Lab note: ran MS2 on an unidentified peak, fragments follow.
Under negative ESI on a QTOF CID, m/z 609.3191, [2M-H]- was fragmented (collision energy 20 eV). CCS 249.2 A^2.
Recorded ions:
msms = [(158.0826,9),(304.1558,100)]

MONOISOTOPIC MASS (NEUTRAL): 305.1627. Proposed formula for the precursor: C34H45N2O8-. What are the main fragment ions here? 304.1558 C17H22NO4-, 158.0826 C7H12NO3-. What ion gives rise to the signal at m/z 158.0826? C7H12NO3-. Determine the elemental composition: C17H23NO4. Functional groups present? carboxylic acid; amide; benzene ring. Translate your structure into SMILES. Cc1ccc(C)c(CC(=O)N(CC(=O)O)C2CCOCC2)c1.
